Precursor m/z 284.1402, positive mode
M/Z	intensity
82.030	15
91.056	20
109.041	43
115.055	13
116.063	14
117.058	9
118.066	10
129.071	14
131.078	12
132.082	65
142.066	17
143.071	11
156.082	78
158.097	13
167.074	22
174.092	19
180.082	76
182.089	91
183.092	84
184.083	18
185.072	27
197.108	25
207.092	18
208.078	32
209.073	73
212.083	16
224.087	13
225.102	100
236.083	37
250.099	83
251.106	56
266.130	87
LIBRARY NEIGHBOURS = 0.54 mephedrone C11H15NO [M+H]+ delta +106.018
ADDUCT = [M+H]+
CANDIDATE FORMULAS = C11H20F3N3S (-0.3 ppm), C16H17N3O2 (+3.0 ppm), C15H22ClNO2 (-3.5 ppm), C13H21N3O2S (-8.9 ppm); 20 CHNOPSFCl formulas within 10 ppm
FORMULA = C16H17N3O2
GROUPS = amide, methoxy, benzene ring, pyrimidine
SMILES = COc1cc(C(=O)N2c3ccccc3CC2(C)C)ncn1
INSTRUMENT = Bruker timsTOF Pro 2
COLLISION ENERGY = 40 eV
CCS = 166.1
